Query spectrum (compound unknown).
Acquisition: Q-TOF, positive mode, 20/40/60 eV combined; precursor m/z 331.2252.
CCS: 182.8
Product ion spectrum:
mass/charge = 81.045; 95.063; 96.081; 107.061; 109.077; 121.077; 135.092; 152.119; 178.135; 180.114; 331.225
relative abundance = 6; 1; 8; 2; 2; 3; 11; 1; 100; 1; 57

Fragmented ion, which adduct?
[M+H]+
Give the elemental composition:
C17H26N6O
Which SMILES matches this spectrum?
Cc1nn(C)c(C)c1NC(=O)C(C)N1CCCC(c2ccn[nH]2)C1
